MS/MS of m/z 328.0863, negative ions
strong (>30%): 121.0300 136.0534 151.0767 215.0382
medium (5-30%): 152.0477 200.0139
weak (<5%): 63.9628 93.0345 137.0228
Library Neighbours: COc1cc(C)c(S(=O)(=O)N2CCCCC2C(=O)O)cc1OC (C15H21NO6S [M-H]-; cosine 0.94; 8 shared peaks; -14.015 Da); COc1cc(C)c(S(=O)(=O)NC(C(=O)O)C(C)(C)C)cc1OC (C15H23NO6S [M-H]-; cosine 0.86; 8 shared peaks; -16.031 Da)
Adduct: [M-H]-
Formula: C14H19NO6S
Smiles: c1(OC)cc(S(=O)(=O)N2CCCC2C(=O)O)c(C)cc1OC
Instrument: Bruker timsTOF Pro 2
Collision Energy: 40 eV
Ccs: 173.8
